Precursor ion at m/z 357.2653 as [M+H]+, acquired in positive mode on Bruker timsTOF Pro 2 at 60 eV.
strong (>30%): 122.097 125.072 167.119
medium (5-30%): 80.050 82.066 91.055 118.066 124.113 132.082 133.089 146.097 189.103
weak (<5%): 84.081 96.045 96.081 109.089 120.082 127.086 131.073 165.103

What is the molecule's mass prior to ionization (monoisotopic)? 356.2576
Precursor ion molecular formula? C21H33N4O+
Annotate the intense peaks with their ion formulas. 167.119 C9H15N2O+, 125.072 C6H9N2O+, 122.097 C8H12N+
Fragment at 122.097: C8H12N+
Loss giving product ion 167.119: C12H18N2
Q: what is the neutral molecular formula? C21H32N4O
Rings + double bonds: 8
Functional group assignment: tertiary amine, aniline nitrogen, urea, benzene ring, piperidine, pyrrolidine
Structure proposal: Cc1cccc(NC2CCN(C(=O)NCC3CCN(C4CC4)C3)CC2)c1
